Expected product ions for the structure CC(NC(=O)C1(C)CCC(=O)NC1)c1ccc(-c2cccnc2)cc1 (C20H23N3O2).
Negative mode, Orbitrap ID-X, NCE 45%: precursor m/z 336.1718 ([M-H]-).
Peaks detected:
41.998 [76] [CNO-]
70.029 [100] [C3H4NO-]
83.050 [15] [C5H7O-]
84.045 [32] [C4H6NO-]
126.056 [51] [C6H8NO2-]
265.134 [31] [C17H17N2O-]
321.149 [23] [C19H19N3O2-]
336.171 [16] [C20H22N3O2-]
